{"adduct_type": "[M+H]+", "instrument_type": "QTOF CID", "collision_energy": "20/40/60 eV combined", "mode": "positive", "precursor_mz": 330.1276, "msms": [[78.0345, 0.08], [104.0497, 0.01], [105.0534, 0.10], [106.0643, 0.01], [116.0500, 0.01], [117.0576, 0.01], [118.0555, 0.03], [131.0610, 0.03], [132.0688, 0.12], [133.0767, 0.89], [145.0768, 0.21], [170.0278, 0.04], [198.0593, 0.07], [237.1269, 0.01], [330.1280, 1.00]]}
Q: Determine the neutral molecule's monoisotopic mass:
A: 329.1198
Q: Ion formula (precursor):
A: C17H20N3O2S+
Q: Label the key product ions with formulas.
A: 198.0593 C9H12NO2S+, 170.0278 C7H8NO2S+, 145.0768 C9H9N2+, 133.0767 C8H9N2+, 132.0688 C8H8N2+
Q: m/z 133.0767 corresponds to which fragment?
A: C8H9N2+
Q: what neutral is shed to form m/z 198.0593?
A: C8H8N2
Q: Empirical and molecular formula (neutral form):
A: C17H19N3O2S
Q: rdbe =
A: 10
Q: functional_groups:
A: aniline nitrogen; benzene ring; pyridine; imidazole
Q: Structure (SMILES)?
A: CCS(=O)(=O)c1ccc(NCCc2cn3ccccc3n2)cc1
